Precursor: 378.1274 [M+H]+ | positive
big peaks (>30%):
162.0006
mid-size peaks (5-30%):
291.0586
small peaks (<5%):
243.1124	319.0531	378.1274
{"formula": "C21H19N3O2S", "fragments": "291.0586 C17H11N2OS+, 162.0006 C8H4NOS+", "smiles": "CC(C)NC(=O)Cn1cc(C(=O)c2cc3cccnc3s2)c2ccccc21", "instrument": "Orbitrap ID-X", "collision_energy": "30% (normalized)"}
